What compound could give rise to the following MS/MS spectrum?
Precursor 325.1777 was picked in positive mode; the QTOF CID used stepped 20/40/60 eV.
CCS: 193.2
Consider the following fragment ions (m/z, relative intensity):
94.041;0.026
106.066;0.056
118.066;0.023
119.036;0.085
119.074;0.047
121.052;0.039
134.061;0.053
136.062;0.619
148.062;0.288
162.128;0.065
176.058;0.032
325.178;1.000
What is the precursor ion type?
[M+H]+
What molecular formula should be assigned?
C17H20N6O
Structure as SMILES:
O=C(Cn1cnc2c(N)ncnc21)Nc1ccc(CCCC)cc1
Known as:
2-(6-amino-9H-purin-9-yl)-N-(4-butylphenyl)acetamide
